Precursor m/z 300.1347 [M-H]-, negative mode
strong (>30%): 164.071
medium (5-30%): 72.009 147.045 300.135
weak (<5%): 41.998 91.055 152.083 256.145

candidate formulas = C14H21F2N3S (-1.5 ppm), C16H19N3O3 (-2.2 ppm), C9H16FN9O2 (+2.9 ppm), C8H21ClFN7O2 (-3.2 ppm); 14 CHNOPSFCl formulas within 5 ppm
formula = C16H19N3O3
fragments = 164.071 C9H10NO2-; 147.045 C9H7O2-; 72.009 C2H2NO2-; 41.998 CNO-
diagnostic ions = 41.998 = cyanate
smiles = c1ccccc1CC(NC(=O)Cc1c(C)n[nH]c1C)C(=O)O
instrument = Orbitrap ID-X
collision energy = stepped or merged NCE 20/30/60
